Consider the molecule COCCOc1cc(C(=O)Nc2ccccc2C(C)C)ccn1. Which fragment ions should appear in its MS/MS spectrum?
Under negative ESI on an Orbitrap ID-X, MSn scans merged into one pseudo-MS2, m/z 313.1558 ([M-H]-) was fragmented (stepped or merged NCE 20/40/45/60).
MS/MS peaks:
{"peaks": [[40.019, 26], [41.003, 69, "C2HO-"], [41.998, 34, "CNO-"], [66.035, 29, "C4H4N-"], [92.050, 35, "C6H6N-"], [93.021, 241, "C5H3NO-"], [94.030, 999, "C5H4NO-"], [96.008, 43], [109.016, 39], [313.156, 711, "C18H21N2O3-"]]}
